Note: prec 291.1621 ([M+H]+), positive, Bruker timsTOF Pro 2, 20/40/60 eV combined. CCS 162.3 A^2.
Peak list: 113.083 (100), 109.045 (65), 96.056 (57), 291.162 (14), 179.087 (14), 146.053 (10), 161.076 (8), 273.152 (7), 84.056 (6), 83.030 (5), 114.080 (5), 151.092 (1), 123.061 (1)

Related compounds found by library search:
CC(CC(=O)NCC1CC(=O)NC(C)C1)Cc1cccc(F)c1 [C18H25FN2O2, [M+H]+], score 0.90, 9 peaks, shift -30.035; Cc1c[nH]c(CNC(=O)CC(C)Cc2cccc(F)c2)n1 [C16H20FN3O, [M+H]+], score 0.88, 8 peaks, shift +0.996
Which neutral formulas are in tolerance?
C15H19FN4O (+1.8 ppm), C18H18N4 (+5.8 ppm), C10H19F5N4 (+6.3 ppm), C8H16F2N10 (+7.2 ppm), C12H23FN4OS (-9.8 ppm); 17 CHNOPSFCl formulas within 10 ppm
Top-ranked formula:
C15H19FN4O
Any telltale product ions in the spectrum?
109.045 = fluorobenzyl
Enter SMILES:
Cc1nc(CNC(=O)CC(C)Cc2cccc(F)c2)n[nH]1
Any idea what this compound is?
4-(3-fluorophenyl)-3-methyl-N-[(5-methyl-1H-1,2,4-triazol-3-yl)methyl]butanamide
